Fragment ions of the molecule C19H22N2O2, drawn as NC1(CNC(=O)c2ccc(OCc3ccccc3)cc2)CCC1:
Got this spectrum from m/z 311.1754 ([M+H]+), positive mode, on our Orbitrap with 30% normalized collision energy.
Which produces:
91.054, 100; 211.076, 89; 294.149, 15; 84.081, 8
